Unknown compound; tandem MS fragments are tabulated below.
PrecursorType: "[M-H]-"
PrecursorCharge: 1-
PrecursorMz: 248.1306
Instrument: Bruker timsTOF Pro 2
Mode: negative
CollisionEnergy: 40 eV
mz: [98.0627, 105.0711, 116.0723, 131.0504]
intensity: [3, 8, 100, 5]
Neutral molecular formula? C14H19NO3
Annotated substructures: carboxylic acid, amide, benzene ring
SMILES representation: Cc1cccc(CC(=O)NC(C)CCC(=O)O)c1
